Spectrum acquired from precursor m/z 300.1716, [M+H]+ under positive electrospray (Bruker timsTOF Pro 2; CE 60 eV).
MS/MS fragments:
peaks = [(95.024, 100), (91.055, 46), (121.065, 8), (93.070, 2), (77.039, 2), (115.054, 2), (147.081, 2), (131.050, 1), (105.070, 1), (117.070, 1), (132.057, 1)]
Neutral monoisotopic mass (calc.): 299.1634
State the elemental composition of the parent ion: C17H22N3O2+
What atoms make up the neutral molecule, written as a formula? C17H21N3O2
Annotated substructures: amide; methoxy; benzene ring; piperidine; pyrazole
Proposed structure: COc1ccccc1CC1CCCN(C(=O)c2cc[nH]n2)C1
